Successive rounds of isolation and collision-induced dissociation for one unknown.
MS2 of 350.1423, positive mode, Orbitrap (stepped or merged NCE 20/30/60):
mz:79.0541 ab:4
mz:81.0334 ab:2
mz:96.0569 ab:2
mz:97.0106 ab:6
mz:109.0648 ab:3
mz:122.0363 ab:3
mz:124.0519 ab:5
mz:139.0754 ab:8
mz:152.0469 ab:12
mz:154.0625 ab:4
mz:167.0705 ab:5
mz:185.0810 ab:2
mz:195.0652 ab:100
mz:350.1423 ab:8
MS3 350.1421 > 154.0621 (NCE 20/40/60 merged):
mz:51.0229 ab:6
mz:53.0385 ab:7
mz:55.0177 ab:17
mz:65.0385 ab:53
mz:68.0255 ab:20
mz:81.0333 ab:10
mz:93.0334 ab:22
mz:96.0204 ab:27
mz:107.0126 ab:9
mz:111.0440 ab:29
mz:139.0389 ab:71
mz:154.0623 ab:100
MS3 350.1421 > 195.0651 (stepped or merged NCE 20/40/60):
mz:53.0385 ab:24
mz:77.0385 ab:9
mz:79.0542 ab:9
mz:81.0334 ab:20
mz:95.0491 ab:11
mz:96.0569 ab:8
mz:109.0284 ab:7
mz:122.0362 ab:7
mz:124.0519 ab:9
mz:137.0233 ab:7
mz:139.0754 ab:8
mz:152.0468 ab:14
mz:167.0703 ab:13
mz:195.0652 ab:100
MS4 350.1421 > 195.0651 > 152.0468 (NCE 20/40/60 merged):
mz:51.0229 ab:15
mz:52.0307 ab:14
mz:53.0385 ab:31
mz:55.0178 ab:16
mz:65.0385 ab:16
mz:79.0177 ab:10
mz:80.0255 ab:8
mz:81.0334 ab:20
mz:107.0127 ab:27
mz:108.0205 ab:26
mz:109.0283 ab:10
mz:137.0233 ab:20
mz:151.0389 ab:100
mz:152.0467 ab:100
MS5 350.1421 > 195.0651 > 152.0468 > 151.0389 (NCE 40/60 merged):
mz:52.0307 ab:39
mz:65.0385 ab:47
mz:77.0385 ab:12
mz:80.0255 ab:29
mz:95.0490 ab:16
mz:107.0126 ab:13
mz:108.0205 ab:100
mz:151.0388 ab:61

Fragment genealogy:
C18H24NO4S+ -(C10H14NOS)-> C8H10O3+
C18H24NO4S+ -(C8H13NS)-> C10H11O4+ -(C2H3O)-> C8H8O3+ -(H)-> C8H7O3+
adduct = [M+H]+
formula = C18H23NO4S
smiles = COc1cc(C(=O)NCC(C)(C)c2ccsc2)cc(OC)c1OC
